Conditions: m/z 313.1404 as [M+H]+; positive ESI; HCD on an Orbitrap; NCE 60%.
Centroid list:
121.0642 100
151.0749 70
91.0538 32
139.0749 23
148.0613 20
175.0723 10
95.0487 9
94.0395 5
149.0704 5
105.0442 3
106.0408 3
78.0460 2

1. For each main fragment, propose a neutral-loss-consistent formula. 151.0749 C9H11O2+; 121.0642 C8H9O+; 91.0538 C7H7+
2. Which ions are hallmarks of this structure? 121.0642 = methoxybenzyl; 91.0538 = benzyl/tropylium
3. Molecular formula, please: C15H16N6O2
4. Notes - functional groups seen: methoxy, benzene ring, pyrimidine
5. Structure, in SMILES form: COc1ccc(CNc2cc(-n3cncn3)ncn2)c(OC)c1
6. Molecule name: N-[(2,4-dimethoxyphenyl)methyl]-6-(1H-1,2,4-triazol-1-yl)pyrimidin-4-amine
